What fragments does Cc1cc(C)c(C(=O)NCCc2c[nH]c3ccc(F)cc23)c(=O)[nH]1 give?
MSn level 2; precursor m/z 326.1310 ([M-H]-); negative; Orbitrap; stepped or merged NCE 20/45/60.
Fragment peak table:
326.1310 / 100 "C18H17FN3O2-"
177.0825 / 39 "C10H10FN2-"
165.0661 / 61 "C8H9N2O2-"
147.0556 / 21 "C8H7N2O-"
122.0605 / 16 "C7H8NO-"
41.9980 / 16 "CNO-"
